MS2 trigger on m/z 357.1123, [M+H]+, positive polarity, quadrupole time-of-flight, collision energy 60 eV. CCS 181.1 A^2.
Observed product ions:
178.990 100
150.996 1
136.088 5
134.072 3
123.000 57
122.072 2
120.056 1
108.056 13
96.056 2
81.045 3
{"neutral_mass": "356.1040", "precursor_ion": "C18H18ClN4O2+", "fragments": "178.990 C9H4ClO2+; 136.088 C7H10N3+; 123.000 C7H4Cl+; 108.056 C5H6N3+", "formula": "C18H17ClN4O2", "rdbe": "12", "groups": "amide; aniline nitrogen; benzene ring; furan; aryl chloride", "smiles": "c1(N2CCCN(C(=O)c3cc4cc(Cl)ccc4o3)CC2)cccnn1", "name": "1-(5-chloro-1-benzofuran-2-carbonyl)-4-(pyridazin-3-yl)-1,4-diazepane"}
